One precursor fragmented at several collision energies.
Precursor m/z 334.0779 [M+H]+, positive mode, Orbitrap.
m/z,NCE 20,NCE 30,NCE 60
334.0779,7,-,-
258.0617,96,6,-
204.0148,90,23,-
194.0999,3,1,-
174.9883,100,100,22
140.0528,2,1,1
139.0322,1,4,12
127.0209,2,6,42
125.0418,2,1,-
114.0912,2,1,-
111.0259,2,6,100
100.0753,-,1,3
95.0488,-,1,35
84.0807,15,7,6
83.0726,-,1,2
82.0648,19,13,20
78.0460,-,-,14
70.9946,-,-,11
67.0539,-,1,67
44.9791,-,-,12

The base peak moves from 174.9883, C6H7O2S2+, at the lowest energy to 111.0259, C6H7S+, at the highest.
FRAGMENTS	258.0617 C11H16NO2S2+, 204.0148 C7H10NO2S2+, 174.9883 C6H7O2S2+, 111.0259 C6H7S+, 95.0488 C6H7O+, 84.0807 C5H10N+, 82.0648 C5H8N+, 78.0460 C6H6+
FORMULA	C13H19NO5S2
SMILES	Cc1cc(S(=O)(=O)N2CCC(OCC(=O)O)CC2)c(C)s1
